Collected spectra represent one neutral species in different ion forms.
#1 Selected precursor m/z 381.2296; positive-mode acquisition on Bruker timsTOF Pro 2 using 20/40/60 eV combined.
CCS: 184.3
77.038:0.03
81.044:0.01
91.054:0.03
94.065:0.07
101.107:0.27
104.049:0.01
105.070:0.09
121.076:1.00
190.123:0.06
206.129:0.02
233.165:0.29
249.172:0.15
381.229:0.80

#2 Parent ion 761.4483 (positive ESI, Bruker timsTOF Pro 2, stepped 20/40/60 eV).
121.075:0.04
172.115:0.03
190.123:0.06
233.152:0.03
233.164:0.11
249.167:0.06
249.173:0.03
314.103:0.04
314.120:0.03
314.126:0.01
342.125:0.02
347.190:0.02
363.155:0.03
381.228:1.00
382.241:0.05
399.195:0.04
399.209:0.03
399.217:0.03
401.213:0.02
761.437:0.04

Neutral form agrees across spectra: 380.2223 from 381.2296 as [M+H]+, 380.2205 from 761.4483 as [2M+H]+.
- Which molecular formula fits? C22H28N4O2
- Assigned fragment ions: from the [2M+H]+ precursor, 381.228 C22H29N4O2+, 233.164 C14H21N2O+, 190.123 C12H16NO+, 121.075 C7H9N2+
- SMILES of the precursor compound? O=C(CCc1ccccc1)N1CCCN(C(=O)C2CCCc3[nH]ncc32)CC1
- Which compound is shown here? 3-phenyl-1-[4-(4,5,6,7-tetrahydro-1H-indazole-4-carbonyl)-1,4-diazepan-1-yl]propan-1-one
